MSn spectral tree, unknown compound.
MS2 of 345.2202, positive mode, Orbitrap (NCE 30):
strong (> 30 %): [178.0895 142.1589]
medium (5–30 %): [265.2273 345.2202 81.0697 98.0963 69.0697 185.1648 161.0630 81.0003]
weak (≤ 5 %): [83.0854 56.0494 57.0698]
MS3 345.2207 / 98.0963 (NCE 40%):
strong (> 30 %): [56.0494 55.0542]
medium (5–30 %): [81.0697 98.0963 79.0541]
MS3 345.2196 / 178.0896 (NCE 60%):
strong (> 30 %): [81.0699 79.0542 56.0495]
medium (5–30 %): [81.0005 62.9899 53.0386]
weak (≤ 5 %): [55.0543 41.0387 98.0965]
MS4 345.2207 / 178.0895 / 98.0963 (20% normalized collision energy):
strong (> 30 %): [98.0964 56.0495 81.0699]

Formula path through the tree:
C17H33N2O3S+, minus C11H21NO3S gives C6H12N+
C17H33N2O3S+, minus C10H17NO gives C7H16NO2S+, minus CH4O2S gives C6H12N+
Adduct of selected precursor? [M+H]+. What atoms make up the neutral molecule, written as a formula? C17H32N2O3S. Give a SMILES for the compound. CC1CCCCC1CCNC(=O)NC1CCCC(S(C)(=O)=O)C1.
